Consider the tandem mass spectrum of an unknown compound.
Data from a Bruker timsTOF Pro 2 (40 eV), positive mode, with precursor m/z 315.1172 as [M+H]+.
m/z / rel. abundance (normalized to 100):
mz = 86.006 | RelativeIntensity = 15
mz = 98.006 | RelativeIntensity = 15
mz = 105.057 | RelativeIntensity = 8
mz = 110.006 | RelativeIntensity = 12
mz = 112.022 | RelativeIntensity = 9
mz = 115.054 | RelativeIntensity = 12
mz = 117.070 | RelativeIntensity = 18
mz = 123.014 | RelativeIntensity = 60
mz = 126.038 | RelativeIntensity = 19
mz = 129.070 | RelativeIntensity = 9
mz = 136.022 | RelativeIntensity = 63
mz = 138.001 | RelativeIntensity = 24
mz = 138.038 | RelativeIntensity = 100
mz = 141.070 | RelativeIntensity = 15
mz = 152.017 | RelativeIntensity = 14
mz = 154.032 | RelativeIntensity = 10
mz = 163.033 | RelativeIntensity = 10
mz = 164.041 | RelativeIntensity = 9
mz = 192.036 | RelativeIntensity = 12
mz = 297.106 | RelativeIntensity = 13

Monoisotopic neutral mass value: 314.1089. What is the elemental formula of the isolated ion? C17H19N2O2S+. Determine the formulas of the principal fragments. 138.038 C7H8NS+, 136.022 C7H6NS+, 123.014 C6H5NS+. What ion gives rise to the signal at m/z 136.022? C7H6NS+. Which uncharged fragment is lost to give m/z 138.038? C10H11NO2. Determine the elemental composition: C17H18N2O2S. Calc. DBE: 10. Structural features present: amide; benzene ring; thiazole. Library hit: N-({bicyclo[4.2.0]octa-1,3,5-trien-7-yl}methyl)-2-(oxolan-2-yl)-1,3-thiazole-5-carboxamide. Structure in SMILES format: O=C(NCC1Cc2ccccc21)c1cnc(C2CCCO2)s1.
